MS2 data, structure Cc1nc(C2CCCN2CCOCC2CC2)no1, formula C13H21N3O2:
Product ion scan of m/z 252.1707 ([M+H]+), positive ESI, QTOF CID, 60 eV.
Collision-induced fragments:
<peaks>
1) 67.054 [4]
2) 68.049 [16]
3) 69.071 [3]
4) 70.065 [100]
5) 77.038 [6]
6) 79.054 [3]
7) 80.049 [3]
8) 82.066 [24]
9) 83.073 [19]
10) 84.082 [17]
11) 94.066 [18]
12) 96.081 [80]
13) 98.097 [37]
14) 112.077 [5]
15) 114.092 [90]
16) 126.094 [3]
</peaks>
CCS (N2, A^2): 157.7
